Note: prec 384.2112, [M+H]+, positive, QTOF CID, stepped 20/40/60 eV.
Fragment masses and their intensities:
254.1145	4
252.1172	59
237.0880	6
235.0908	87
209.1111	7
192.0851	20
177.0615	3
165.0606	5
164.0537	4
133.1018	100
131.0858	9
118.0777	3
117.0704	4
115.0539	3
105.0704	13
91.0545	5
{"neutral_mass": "383.2031", "precursor_ion": "C22H30N3OS+", "diagnostic_ions": "91.0545 = benzyl/tropylium", "formula": "C22H29N3OS", "rdbe": "10", "smiles": "Cc1ccc(C(C)NC(=O)N2CCC(c3nc4c(s3)CCC4)CC2)cc1C", "name": "4-{4H,5H,6H-cyclopenta[d][1,3]thiazol-2-yl}-N-[1-(3,4-dimethylphenyl)ethyl]piperidine-1-carboxamide"}
